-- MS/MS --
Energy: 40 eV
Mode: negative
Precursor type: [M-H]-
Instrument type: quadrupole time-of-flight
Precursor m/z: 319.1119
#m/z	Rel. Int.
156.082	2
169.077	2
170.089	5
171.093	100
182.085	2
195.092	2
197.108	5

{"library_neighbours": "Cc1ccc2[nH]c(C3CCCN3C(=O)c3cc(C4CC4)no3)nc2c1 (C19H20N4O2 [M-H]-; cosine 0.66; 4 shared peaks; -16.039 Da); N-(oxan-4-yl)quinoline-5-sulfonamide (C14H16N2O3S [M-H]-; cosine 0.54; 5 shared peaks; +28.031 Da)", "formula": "C16H20N2O3S", "groups": "carboxylic acid; benzene ring; pyridine", "smiles": "c1cc2c(NCCS(=O)CC)c(C(=O)O)cnc2c(C)c1C"}
